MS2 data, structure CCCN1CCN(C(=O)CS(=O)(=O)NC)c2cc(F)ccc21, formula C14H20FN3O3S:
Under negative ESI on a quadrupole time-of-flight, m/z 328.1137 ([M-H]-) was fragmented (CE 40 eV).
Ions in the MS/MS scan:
[193.115:75]; [150.060:100]; [148.044:2]; [133.992:39]; [118.968:11]; [110.042:3]; [90.002:2]; [86.025:73]; [77.966:2]; [76.971:7]
CCS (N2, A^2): 176.7
